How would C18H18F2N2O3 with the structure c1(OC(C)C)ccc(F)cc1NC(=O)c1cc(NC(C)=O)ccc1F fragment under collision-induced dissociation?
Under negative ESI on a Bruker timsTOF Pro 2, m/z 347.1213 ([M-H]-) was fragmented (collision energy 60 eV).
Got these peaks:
**big peaks (> 30 %)** 82.0306	90.0356	110.0417 [C6H5FN-]	132.0457 [C8H6NO-]	152.0156 [C7H3FNO2-]
**small peaks (≤ 5 %)** 76.0200	136.0196	152.0521 [C8H7FNO-]	225.0456
Ion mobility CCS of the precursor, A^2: 182.6
